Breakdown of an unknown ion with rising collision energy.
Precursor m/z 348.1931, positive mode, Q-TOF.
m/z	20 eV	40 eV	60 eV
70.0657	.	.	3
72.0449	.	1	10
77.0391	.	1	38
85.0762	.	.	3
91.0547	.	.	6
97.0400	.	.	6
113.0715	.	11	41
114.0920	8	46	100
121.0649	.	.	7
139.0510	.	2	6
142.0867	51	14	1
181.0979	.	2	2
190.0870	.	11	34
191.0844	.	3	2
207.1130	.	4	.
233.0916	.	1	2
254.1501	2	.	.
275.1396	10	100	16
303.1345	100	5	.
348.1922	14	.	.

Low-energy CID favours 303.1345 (C16H19N2O4+), whereas high-energy CID favours 114.0920 (C6H12NO+).
ADDUCT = [M+H]+
FORMULA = C18H25N3O4
SMILES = CCNC(=O)CCCC(=O)N1CCN(C(=O)Oc2ccccc2)CC1
